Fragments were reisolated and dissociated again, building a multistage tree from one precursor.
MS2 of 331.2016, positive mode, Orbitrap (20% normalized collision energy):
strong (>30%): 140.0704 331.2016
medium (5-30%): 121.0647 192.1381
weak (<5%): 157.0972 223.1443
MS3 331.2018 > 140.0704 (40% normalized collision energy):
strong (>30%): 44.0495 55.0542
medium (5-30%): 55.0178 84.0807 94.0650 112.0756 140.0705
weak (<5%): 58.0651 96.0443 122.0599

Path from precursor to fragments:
C19H27N2O3+ -(C12H17NO)-> C7H10NO2+
ADDUCT: [M+H]+
FORMULA: C19H26N2O3
SMILES: COc1ccccc1CC1CCCN1C(=O)C1CCN(C)C(=O)C1
